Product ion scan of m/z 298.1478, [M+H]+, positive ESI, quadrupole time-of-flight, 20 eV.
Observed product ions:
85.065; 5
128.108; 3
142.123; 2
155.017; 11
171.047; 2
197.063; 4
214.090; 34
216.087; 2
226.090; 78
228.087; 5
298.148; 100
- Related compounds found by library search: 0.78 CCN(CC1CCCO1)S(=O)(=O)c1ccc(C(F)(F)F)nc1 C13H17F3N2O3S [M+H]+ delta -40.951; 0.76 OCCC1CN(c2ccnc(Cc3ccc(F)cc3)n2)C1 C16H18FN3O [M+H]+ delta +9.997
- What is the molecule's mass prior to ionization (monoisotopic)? 297.1399
- Elemental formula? C15H23NO3S
- Which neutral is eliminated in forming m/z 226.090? C4H8O
- What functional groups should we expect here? sulfone; secondary amine; benzene ring
- What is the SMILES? Cc1ccc(S(=O)(=O)CC(C)NC2CCOCC2)cc1
